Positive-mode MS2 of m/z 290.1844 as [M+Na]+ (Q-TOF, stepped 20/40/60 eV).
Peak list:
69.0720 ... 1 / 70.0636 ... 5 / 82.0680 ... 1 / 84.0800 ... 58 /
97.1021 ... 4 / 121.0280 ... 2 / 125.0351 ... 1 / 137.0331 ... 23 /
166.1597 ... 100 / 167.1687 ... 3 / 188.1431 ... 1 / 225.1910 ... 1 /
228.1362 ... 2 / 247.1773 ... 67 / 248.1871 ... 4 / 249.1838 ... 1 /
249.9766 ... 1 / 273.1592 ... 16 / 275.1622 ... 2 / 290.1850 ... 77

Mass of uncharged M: 267.1947
Identify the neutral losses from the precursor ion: CHNO (isocyanic acid) to 247.1773
What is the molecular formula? C14H25N3O2
Rings/DBs: 4
Assigned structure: C=CCN(CCC(=O)NC(N)=O)CC1CCCCC1
